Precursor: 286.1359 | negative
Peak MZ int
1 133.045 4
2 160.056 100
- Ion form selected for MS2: [M-H]-
- Which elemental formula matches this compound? C16H18FN3O
- From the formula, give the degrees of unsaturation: 9
- Suggested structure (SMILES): NC(CNC(=O)c1c[nH]cc1-c1ccc(F)cc1)C1CC1
- Which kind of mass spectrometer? Orbitrap ID-X
- Collision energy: NCE 60
